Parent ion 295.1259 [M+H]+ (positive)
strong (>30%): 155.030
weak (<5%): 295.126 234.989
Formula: C15H16F2N2O2
Fragments: 155.030 C8H5F2O+
Rdbe: 8
Smiles: Cc1cc(F)c(C(=O)N2CCN3C(=O)CCC3C2)cc1F
Instrument: Orbitrap ID-X
Collision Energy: NCE 30%
